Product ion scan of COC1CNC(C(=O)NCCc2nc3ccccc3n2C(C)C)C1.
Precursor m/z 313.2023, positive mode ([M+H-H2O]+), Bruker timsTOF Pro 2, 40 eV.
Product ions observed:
strong (>30%): 131.061 [C8H7N2+]
medium (5-30%): 183.150 72.082 [C4H10N+] 112.076 [C6H10NO+] 166.123
weak (<5%): 77.040 [C6H5+] 98.061 [C5H8NO+] 103.055
